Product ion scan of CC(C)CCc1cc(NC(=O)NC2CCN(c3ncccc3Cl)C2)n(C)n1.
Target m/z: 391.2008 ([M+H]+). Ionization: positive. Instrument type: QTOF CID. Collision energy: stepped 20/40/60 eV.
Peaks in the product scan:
m/z;I(rel);Ion
194.1293;1.00;C10H16N3O+
198.0799;0.39;C9H13ClN3+
181.0522;0.10;C9H10ClN2+
124.0512;0.08;C5H6N3O+
111.9939;0.03;C5H3ClN+
137.0577;0.02;
CCS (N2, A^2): 203.1
